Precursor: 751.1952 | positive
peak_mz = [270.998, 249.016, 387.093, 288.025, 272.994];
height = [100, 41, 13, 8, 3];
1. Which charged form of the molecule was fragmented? [2M+Na]+
2. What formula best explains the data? C16H20N4O2S2
3. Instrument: Bruker timsTOF Pro 2
4. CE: 60 eV
5. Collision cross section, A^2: 268.7
